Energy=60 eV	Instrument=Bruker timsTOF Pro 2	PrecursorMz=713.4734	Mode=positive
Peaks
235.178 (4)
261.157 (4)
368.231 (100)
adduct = [2M+Na]+
neutral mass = 345.2416
formula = C20H31N3O2
rdbe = 7
smiles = CC(C)CC1(CNC(=O)CNC(=O)NCc2ccccc2)CCCC1
name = 2-[(benzylcarbamoyl)amino]-N-{[1-(2-methylpropyl)cyclopentyl]methyl}acetamide
